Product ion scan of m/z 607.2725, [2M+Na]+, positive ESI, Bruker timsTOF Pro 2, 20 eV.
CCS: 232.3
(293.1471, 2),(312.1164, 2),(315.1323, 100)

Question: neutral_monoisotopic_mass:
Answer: 292.1423
Question: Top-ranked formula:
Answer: C15H20N2O4
Question: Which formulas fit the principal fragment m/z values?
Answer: 315.1323 C15H20N2NaO4+
